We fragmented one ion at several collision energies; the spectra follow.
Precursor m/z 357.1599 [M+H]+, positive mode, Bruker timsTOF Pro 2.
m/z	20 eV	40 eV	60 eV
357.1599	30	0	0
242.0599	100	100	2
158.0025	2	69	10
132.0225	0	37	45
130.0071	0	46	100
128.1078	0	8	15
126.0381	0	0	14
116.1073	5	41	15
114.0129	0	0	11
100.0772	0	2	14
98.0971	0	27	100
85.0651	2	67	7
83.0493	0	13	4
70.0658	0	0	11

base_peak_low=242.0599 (C9H12N3O3S+); base_peak_high=98.0971 (C6H12N+)
{"fragments": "242.0599 C9H12N3O3S+, 158.0025 C4H4N3O2S+, 132.0225 C3H6N3OS+, 130.0071 C3H4N3OS+, 128.1078 C7H14NO+, 126.0381 C6H8NS+, 116.1073 C6H14NO+, 114.0129 C3H4N3S+", "formula": "C15H24N4O4S", "smiles": "CC1CN(C(=O)CSc2n[nH]c(=O)n2CC2CCCO2)CC(C)O1"}
